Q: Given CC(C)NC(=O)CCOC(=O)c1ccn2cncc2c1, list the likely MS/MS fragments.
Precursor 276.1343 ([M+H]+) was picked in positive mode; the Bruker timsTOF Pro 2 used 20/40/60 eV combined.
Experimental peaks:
Mz <- c(163.051, 136.040, 276.135, 114.092, 108.045, 80.050, 72.045, 118.030)
I <- c(999, 631, 452, 122, 109, 71, 33, 26)
